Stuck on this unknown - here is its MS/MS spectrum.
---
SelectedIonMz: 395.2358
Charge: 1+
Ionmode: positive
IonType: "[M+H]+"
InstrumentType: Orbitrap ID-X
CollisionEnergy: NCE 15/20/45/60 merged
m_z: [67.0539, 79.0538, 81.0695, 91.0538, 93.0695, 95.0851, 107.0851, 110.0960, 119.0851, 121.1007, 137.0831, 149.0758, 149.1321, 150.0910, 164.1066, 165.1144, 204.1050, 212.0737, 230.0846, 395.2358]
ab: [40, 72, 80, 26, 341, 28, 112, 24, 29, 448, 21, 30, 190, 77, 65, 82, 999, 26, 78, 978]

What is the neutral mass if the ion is [M+H]+? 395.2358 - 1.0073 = 394.2285 Da.
Against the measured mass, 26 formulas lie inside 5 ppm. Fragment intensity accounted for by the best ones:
C21H34N2O3S -1.2 ppm, 99%
C19H28F2N6O -1.9 ppm, 100%
C21H32ClFN4 -3.6 ppm, 99%
C21H31FN2O4 +4.4 ppm, 96%
Equally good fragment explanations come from C21H34N2O3S and C19H28F2N6O. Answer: C21H34N2O3S, with -1.2 ppm error and RDBE 6.
The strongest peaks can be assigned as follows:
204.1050 C9H18NO2S+, loss of C12H17NO
165.1144 C10H15NO+, loss of C11H20NO2S
149.1321 C11H17+, loss of C10H18N2O3S
121.1007 C9H13+, loss of C12H22N2O3S
107.0851 C8H11+, loss of C13H24N2O3S
93.0695 C7H9+, loss of C14H26N2O3S
81.0695 C6H9+, loss of C15H26N2O3S
Structure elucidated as O=C(NCC12CC3CC(CC(C3)C1)C2)N1CCC2(CC1)CCS(=O)(=O)CC2; its formula is C21H34N2O3S.
